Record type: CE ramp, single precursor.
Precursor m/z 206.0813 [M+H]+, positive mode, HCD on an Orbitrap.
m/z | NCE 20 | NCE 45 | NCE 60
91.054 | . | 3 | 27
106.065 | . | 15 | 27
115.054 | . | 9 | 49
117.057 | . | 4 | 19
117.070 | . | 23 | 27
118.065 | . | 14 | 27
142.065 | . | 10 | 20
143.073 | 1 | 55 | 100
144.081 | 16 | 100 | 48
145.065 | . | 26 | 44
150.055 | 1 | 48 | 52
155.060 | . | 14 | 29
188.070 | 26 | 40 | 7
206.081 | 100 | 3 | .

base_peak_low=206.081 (C11H12NO3+); base_peak_high=143.073 (C10H9N+)
Question: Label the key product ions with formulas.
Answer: 188.070 C11H10NO2+; 150.055 C8H8NO2+; 145.065 C10H9O+; 144.081 C10H10N+; 143.073 C10H9N+; 142.065 C10H8N+; 118.065 C8H8N+; 117.070 C9H9+
Question: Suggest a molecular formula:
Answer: C11H11NO3
Question: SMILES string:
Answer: O=C1CCCc2cc(C(=O)O)ccc2N1
